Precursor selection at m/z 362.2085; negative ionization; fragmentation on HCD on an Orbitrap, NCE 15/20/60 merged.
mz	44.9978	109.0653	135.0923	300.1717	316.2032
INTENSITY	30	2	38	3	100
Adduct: [M+HCOO]-
Formula: C18H27N3O2
Groups: amide; pyridine
Smiles: O=C(Nc1cncc(C(C)C)c1)C1CCC(C(=O)N(C)C)CC1
